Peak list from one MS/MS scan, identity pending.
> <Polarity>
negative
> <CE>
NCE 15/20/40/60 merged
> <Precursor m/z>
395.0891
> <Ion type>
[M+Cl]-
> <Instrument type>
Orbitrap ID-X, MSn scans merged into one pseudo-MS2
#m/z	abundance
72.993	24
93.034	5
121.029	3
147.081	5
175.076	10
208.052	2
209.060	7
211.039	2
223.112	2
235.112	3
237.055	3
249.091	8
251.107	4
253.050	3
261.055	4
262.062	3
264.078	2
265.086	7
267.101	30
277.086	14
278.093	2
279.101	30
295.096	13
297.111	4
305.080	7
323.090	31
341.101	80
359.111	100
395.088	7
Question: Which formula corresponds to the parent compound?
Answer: C19H20O7
Question: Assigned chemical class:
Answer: Tetralins
Question: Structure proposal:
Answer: C12(O)CC(C)CC(=O)C1C13OC1(C(O)C2)C(O)c1c(O)cccc1C3=O
